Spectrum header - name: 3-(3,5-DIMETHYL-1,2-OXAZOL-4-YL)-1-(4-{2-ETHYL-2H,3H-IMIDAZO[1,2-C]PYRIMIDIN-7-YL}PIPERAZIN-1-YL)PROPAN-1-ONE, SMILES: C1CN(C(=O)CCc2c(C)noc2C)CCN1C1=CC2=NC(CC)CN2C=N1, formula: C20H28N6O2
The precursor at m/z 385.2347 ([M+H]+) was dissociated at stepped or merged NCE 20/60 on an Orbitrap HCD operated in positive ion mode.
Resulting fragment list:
69.033(5) "C4H5O+"
70.065(3) "C4H8N+"
110.060(42) "C6H8NO+"
124.076(6) "C7H10NO+"
137.082(3) "C6H9N4+"
149.082(2) "C7H9N4+"
152.071(6) "C8H10NO2+"
163.111(2)
165.114(6) "C8H13N4+"
177.114(31) "C9H13N4+"
178.121(4)
179.118(2) "C10H15N2O+"
191.129(31) "C10H15N4+"
221.129(3) "C12H17N2O2+"
232.156(10) "C12H18N5+"
234.171(30) "C12H20N5+"
344.208(2) "C18H26N5O2+"
385.235(100) "C20H29N6O2+"
